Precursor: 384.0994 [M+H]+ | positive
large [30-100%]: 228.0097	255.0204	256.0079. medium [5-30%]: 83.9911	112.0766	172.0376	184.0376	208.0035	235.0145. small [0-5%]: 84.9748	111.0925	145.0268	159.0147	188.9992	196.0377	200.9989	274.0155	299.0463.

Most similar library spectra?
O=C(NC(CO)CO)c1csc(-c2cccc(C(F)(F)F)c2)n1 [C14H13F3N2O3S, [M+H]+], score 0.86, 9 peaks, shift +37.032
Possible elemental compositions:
C11H15F6N3O5 (+1.4 ppm), C17H16F3N3O2S (+1.5 ppm), C10H23ClFN3O7S (-2.1 ppm), C22H13F4NO (-3.1 ppm), C13H16F3N3O7 (-5.0 ppm); 153 CHNOPSFCl formulas within 10 ppm
Write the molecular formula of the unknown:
C17H16F3N3O2S
Peak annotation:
255.0204 C11H6F3N2S+, 228.0097 C10H5F3NS+, 112.0766 C6H10NO+
Assigned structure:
CC1(C)C(=O)NCCN1C(=O)c1csc(-c2cccc(C(F)(F)F)c2)n1
Which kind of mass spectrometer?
Bruker timsTOF Pro 2
Which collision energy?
60 eV
Collision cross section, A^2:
190.2
